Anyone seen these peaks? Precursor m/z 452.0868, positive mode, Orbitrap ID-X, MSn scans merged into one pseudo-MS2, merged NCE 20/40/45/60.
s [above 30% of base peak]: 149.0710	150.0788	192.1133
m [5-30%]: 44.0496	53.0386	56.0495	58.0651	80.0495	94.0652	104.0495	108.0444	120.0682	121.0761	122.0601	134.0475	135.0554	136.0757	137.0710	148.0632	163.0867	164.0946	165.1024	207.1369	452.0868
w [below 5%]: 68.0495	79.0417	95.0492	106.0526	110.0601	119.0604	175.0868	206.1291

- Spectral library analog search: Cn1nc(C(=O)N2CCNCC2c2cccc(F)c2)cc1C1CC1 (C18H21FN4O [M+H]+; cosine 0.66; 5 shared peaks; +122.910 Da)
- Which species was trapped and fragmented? [M+H]+
- Which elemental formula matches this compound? C20H22ClN3O3S2
- State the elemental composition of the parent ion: C20H23ClN3O3S2+
- Top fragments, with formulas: 192.1133 C10H14N3O+; 163.0867 C9H11N2O+; 149.0710 C8H9N2O+
- Which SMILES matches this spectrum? COc1ccc(NS(=O)(=O)c2sc3ccc(Cl)cc3c2C)cc1N1CCNCC1
